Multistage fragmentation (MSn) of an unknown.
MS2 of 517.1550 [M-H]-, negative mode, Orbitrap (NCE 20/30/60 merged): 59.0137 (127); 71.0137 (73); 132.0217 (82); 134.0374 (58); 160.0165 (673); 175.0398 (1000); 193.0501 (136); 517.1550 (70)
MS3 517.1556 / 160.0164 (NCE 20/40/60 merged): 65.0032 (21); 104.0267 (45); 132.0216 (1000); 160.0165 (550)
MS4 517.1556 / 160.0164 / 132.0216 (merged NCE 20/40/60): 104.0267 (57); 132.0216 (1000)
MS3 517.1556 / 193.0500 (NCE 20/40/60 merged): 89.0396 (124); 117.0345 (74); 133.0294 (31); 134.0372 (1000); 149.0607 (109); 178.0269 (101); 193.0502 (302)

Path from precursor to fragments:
C22H29O14-, minus C13H25O11 gives C9H4O3-, minus CO gives C8H4O2-
C22H29O14-, minus C12H20O10 gives C10H9O4-
Formula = C22H30O14
Class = Phenylpropanoids and polyketides > Cinnamic acids and derivatives > Hydroxycinnamic acids and derivatives
Np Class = Shikimates and Phenylpropanoids; Phenylpropanoids (C6-C3)
Smiles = COc1cc(C=CC(=O)OC2C(O)C(CO)OC2(CO)OC2OC(CO)C(O)C(O)C2O)ccc1O
Name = Sibiricose A5
Reported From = Polygala tenuifolia, Polygala sibirica, Polygala arillata
